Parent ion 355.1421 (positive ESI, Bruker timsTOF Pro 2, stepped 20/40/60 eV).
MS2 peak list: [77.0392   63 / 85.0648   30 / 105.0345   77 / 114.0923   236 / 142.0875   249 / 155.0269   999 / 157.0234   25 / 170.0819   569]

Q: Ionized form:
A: [M+H]+
Q: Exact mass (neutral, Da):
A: 354.1346
Q: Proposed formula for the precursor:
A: C17H24ClN2O4+
Q: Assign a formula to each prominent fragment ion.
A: 170.0819 C8H12NO3+, 155.0269 C8H8ClO+, 142.0875 C7H12NO2+, 114.0923 C6H12NO+, 105.0345 C7H5O+, 77.0392 C6H5+
Q: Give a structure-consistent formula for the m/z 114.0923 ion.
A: C6H12NO+
Q: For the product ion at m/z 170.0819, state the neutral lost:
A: C9H12ClNO
Q: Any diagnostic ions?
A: 77.0392 = phenyl
Q: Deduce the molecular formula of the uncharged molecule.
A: C17H23ClN2O4
Q: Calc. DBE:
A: 7
Q: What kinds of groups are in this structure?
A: amide, lactam, alcohol, methoxy, benzene ring, aryl chloride
Q: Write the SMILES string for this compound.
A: COc1ccc(CN(C)C(=O)CN2CCCCC(O)C2=O)cc1Cl
